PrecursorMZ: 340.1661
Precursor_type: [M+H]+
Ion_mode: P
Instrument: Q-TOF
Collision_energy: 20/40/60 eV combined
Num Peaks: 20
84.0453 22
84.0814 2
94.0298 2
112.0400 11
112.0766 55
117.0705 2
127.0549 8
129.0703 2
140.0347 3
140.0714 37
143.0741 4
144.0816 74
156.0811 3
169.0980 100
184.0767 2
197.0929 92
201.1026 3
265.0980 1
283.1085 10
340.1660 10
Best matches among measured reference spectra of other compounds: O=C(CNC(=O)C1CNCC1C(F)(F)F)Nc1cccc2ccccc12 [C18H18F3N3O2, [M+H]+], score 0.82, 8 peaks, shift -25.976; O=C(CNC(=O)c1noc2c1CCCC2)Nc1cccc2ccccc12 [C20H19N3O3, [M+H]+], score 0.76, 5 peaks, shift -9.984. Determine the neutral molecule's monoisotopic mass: 339.1583. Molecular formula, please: C19H21N3O3. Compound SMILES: CCN1CC(C(=O)NCC(=O)Nc2cccc3ccccc23)CC1=O. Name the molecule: 2-[(1-ethyl-5-oxopyrrolidin-3-yl)formamido]-N-(naphthalen-1-yl)acetamide.
